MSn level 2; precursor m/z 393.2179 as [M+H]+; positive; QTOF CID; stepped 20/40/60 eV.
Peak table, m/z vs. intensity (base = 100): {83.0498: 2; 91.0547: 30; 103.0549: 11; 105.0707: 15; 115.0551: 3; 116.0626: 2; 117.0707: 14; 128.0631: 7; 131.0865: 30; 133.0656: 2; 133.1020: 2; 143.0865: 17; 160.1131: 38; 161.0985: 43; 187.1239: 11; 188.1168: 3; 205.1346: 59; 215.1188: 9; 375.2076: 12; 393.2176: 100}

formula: C24H28N2O3
groups: amide; lactam; benzene ring
smiles: Cc1ccc(N2CCCC(NC(=O)C3(c4ccccc4)CCOCC3)C2=O)cc1
name: N-[1-(4-methylphenyl)-2-oxopiperidin-3-yl]-4-phenyloxane-4-carboxamide
